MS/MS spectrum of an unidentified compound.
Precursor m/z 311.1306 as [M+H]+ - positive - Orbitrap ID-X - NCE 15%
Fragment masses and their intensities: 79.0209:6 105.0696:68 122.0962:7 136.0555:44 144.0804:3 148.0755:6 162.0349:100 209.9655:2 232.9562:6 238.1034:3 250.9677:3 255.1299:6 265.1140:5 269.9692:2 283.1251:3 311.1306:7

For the [M+H]+ case the neutral comes to 311.1306 - 1.0073 = 310.1233 Da.
Tolerance 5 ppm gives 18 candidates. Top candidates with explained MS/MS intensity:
C17H15FN4O +1.1 ppm, 93%
C10H23N4O3PS +1.5 ppm, 61%
C14H16F2N4O2 -2.6 ppm, 89%
C9H19FN6O3S +3.2 ppm, 90%
C15H20FN2O2P -4.3 ppm, 58%
Equal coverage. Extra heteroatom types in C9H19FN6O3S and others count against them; C17H15FN4O stands (+1.1 ppm, RDBE 12).
Fragment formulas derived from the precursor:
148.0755 C9H10NO+, loss of C8H6FN3
122.0962 C8H12N+, loss of C9H4FN3O
105.0696 C8H9+, loss of C9H7FN4O
These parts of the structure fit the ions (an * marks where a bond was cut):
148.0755 *C(=O)NCCc1ccccc1
122.0962 *NCCc1ccccc1
105.0696 *CCc1ccccc1
Annotation: c1ccc(F)cc1-n1cc(C(=O)NCCc2ccccc2)nn1, C17H15FN4O
